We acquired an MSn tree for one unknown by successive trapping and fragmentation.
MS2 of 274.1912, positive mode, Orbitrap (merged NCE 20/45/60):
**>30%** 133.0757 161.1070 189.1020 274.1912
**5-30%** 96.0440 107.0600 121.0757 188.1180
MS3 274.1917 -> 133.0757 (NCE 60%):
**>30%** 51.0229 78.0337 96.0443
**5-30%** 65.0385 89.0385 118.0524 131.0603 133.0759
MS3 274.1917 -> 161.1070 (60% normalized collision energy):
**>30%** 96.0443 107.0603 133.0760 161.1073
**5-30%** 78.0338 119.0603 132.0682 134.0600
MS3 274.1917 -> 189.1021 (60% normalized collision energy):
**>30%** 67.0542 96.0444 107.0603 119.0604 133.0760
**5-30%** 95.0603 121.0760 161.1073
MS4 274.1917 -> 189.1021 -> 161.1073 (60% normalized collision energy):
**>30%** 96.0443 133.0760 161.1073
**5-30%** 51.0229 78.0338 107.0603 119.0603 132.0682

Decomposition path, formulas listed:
C16H24N3O+ -(C8H15NO)-> C8H9N2+
C16H24N3O+ -(C6H11NO)-> C10H13N2+
C16H24N3O+ -(C5H11N)-> C11H13N2O+ -(CO)-> C10H13N2+
{"adduct": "[M+H]+", "formula": "C16H23N3O", "smiles": "O=C(NC1CCCC1)C1CCCN(c2ccccn2)C1"}
